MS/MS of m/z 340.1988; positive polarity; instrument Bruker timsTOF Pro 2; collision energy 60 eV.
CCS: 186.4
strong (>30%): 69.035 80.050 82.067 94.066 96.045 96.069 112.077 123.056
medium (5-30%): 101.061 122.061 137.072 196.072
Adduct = [M+H]+
Formula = C15H25N5O4
Precursor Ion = C15H26N5O4+
Smiles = CCNC(=O)C(NC(=O)c1cn(C2COCC2OC)nn1)C(C)C
